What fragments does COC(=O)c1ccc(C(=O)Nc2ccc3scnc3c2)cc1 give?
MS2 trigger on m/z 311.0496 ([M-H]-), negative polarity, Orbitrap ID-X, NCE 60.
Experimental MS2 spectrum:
| m/z | rel. int. | ion |
|---|---|---|
| 41.9980 | 24 | CNO- |
| 115.0296 | 21 |  |
| 120.0211 | 42 | C7H4O2- |
| 121.0289 | 100 | C7H5O2- |
| 147.0016 | 13 | C7H3N2S- |
| 149.0172 | 18 | C7H5N2S- |
| 174.9963 | 52 | C8H3N2OS- |
